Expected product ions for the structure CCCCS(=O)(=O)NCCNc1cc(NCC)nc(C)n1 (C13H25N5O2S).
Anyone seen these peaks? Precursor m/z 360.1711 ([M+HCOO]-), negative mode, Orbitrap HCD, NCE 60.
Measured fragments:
79.9804/100; 151.0977/72; 136.0427/71; 194.1395/47; 63.9617/32
44.9976/23; 78.9726/16; 123.0666/13; 61.9699/10; 122.0588/8
165.1133/5; 137.0821/4; 69.0450/3; 82.0403/3; 110.0714/3
166.1085/2
